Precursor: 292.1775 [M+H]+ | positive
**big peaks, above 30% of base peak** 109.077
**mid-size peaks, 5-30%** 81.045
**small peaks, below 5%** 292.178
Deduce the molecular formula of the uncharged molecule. C14H21N5O2
Main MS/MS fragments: 109.077 C6H9N2+, 81.045 C4H5N2+
Q: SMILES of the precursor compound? CCn1cc(CNCC2CCC(c3nc(C)no3)O2)cn1
Name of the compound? [(1-ethyl-1H-pyrazol-4-yl)methyl]({[(2R,5S)-5-(3-methyl-1,2,4-oxadiazol-5-yl)oxolan-2-yl]methyl})amine
MS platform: Bruker timsTOF Pro 2
Collision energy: 20 eV
CCS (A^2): 169.2
